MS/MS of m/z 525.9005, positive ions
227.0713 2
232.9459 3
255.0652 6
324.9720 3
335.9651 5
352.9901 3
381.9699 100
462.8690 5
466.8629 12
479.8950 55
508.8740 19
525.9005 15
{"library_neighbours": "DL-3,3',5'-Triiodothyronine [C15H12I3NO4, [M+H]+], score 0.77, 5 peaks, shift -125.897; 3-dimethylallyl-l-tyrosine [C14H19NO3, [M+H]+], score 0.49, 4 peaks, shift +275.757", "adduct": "[M+H]+", "formula": "C15H13I2NO4", "fragments": "508.8740 C15H11I2O4+; 479.8950 C14H12I2NO2+; 462.8690 C14H9I2O2+; 381.9699 C15H11IO4+; 335.9651 C14H9IO2+; 324.9720 C13H10IO2+; 255.0652 C15H11O4+; 232.9459 C7H6IO+", "smiles": "NC(Cc1ccc(Oc2ccc(O)c(I)c2)c(I)c1)C(=O)O", "name": "3,3'-Diiodo-L-thyronine", "main_genus": "Homo", "instrument": "Orbitrap ID-X", "collision_energy": "NCE 20%"}
